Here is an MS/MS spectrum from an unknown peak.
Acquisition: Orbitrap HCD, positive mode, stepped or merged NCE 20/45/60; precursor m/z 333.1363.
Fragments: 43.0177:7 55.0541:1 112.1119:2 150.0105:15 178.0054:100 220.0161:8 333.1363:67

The [M+H]+ assignment implies a neutral mass of 333.1363 - 1.0073 = 332.1290 Da.
Of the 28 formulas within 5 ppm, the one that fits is C18H21ClN2O2 (-0.4 ppm, RDBE 9).
Interpretation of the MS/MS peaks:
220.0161 C11H7ClNO2+, loss of C7H15N
178.0054 C9H5ClNO+, loss of C9H17NO
150.0105 C8H5ClN+, loss of C10H17NO2
For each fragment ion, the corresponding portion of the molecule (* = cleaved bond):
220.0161 *C(=O)c1c(-c2ccccc2Cl)noc1C
178.0054 *c1onc(-c2ccccc2Cl)c1*
Compound: Cc1onc(-c2ccccc2Cl)c1C(=O)N1CC(C)CC(C)C1; Formula: C18H21ClN2O2
